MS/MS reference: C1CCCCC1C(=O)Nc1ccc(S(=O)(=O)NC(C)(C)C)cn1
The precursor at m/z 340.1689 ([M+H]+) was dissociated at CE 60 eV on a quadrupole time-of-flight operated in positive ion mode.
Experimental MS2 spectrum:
s (over 30%): 94.0530 174.0340
m (5 to 30%): 83.0856 93.0449 157.0073 176.0304
w (up to 5%): 78.0339 111.0557
Ion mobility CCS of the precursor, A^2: 190.2
